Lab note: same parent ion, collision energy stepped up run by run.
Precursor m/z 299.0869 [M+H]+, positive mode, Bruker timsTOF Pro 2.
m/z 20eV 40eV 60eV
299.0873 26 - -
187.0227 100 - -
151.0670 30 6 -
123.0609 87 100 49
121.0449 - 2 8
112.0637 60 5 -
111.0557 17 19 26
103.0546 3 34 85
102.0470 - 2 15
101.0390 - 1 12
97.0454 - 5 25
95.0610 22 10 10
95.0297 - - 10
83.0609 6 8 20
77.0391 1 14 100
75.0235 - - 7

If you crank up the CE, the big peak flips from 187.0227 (C8H8FO2S+) to 77.0391 (C6H5+).
Q: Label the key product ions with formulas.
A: 187.0227 C8H8FO2S+, 123.0609 C8H8F+, 112.0637 C5H8N2O+, 111.0557 C5H7N2O+, 103.0546 C8H7+, 101.0390 C8H5+, 83.0609 C4H7N2+, 77.0391 C6H5+
Q: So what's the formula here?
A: C13H15FN2O3S
Q: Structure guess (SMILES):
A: Cc1cc(S(=O)(=O)NCCc2cnoc2)cc(C)c1F
